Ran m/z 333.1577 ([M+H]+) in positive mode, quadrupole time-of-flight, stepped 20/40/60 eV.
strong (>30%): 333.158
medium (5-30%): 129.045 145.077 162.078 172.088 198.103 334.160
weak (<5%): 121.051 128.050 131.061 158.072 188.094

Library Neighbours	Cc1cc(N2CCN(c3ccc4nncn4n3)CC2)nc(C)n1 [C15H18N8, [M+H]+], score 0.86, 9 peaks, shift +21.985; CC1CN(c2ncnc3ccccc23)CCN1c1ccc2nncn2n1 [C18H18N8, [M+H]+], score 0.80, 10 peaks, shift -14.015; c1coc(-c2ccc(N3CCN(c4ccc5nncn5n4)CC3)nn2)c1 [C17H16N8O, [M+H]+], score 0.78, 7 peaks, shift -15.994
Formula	C17H16N8
Precursor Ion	C17H17N8+
Fragments	198.103 C12H12N3+; 188.094 C9H10N5+; 172.088 C10H10N3+; 162.078 C7H8N5+; 158.072 C9H8N3+; 131.061 C8H7N2+; 129.045 C8H5N2+; 121.051 C5H5N4+
Rdbe	14
Smiles	c1ccc2c(N3CCN(c4ccc5nncn5n4)CC3)ncnc2c1
Name	4-(4-{[1,2,4]triazolo[4,3-b]pyridazin-6-yl}piperazin-1-yl)quinazoline
